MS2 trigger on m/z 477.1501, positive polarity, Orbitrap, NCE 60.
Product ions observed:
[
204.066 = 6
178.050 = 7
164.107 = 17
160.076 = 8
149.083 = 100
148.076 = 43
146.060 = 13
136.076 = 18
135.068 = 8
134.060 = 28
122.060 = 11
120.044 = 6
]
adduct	[M+H]+
formula	C22H24N2O10
smiles	O=C(O)CN(CC(=O)O)c1ccccc1OCCOc1ccccc1N(CC(=O)O)CC(=O)O
name	BAPTA
